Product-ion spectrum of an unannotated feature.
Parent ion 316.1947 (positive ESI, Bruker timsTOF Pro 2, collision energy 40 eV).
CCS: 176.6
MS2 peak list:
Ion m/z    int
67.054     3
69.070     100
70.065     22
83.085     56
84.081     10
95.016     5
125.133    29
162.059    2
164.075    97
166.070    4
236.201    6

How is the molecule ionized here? [M+H]+
What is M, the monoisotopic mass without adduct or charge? 315.1868
Looking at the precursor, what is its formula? C16H30NO3S+
Annotate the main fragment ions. 164.075 C6H14NO2S+, 125.133 C9H17+, 83.085 C6H11+, 70.065 C4H8N+, 69.070 C5H9+
Assignment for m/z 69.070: C5H9+
How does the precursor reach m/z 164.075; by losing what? C10H16O
Hallmark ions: 70.065 = pyrrolinium (proline/pyrrolidine immonium)
Deduce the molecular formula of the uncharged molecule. C16H29NO3S
Double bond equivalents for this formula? 3
Annotated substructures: amide; pyrrolidine
What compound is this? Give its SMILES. CC1CC(C(=O)N2CCCC2CS(C)(=O)=O)CC(C)(C)C1
